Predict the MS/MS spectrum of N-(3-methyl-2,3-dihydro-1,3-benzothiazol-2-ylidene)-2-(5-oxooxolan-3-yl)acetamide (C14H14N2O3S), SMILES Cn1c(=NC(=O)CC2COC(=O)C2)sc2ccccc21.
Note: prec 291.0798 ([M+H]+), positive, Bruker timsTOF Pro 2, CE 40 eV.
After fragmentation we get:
S (above 30% of base peak): m/z 165.048 [C8H9N2S+]
M (5-30%): m/z 150.025 [C7H6N2S+]; 191.028 [C9H7N2OS+]; 217.079 [C12H13N2S+]
W (below 5%): m/z 81.034 [C5H5O+]; 109.029 [C6H5O2+]
Collision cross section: 159.1
